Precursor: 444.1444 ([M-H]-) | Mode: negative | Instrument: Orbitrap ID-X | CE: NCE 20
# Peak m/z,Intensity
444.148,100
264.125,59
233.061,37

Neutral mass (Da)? 445.1517
Formula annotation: C21H24ClN5O4
Peak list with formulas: 264.125 C14H18NO4-
Please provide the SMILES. COc1cc(NC(=O)C2CCCN(c3nnc4ccc(Cl)cn34)C2)cc(OC)c1OC
Compound: 1-{6-CHLORO-[1,2,4]TRIAZOLO[4,3-A]PYRIDIN-3-YL}-N-(3,4,5-TRIMETHOXYPHENYL)PIPERIDINE-3-CARBOXAMIDE
